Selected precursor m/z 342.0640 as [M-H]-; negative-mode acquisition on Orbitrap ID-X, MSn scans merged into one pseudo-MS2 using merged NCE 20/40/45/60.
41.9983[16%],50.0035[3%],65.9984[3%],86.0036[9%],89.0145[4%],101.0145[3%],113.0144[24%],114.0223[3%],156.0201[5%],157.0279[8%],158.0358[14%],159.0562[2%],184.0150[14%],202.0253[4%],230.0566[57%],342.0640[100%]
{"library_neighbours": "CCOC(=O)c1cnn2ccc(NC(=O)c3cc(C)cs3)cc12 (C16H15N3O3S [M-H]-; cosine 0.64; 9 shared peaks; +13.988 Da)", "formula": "C17H14ClN3O3", "diagnostic_ions": "41.9983 = cyanate", "smiles": "CCOC(=O)c1cnn2ccc(NC(=O)c3ccccc3Cl)cc12"}
